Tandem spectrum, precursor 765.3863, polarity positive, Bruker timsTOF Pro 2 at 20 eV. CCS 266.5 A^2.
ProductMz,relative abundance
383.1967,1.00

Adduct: [2M+H]+
Formula: C22H26N2O4
Smiles: c1cc2c(c(C3CCCN3C(=O)NCc3cccc(COC)c3)c1)OCCO2
Name: 2-(2,3-dihydro-1,4-benzodioxin-5-yl)-N-{[3-(methoxymethyl)phenyl]methyl}pyrrolidine-1-carboxamide
